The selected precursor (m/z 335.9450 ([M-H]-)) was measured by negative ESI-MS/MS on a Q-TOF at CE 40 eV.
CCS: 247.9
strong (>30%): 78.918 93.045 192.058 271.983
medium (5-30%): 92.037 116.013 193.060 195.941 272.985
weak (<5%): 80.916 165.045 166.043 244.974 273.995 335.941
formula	C12H8BrN3O2S
smiles	N#Cc1ccc(S(=O)(=O)Nc2cccnc2)cc1Br
name	3-bromo-4-cyano-N-(pyridin-3-yl)benzene-1-sulfonamide
